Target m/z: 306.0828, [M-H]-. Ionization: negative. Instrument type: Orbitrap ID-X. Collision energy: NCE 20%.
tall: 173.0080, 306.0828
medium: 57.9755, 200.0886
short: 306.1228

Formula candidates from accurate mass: C12H16ClF2N3O2 (+0.5 ppm), C7H13F4N5O4 (-0.9 ppm), C16H13N5S (+3.0 ppm), C8H14F5N5S (+3.5 ppm); 24 CHNOPSFCl formulas within 5 ppm
Elemental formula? C16H13N5S
